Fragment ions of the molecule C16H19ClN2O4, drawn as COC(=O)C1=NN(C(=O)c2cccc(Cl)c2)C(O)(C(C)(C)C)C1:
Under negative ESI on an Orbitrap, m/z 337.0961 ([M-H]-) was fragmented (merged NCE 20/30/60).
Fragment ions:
peakList = {124.0758: 100, 305.0678: 44, 277.0730: 43, 337.0939: 32, 178.0052: 22, 154.9893: 16, 154.0053: 15, 41.9979: 10, 65.9978: 9, 99.0807: 7, 235.0262: 6, 179.0004: 6, 138.0787: 5, 100.0759: 4, 151.0056: 3, 135.9949: 2}
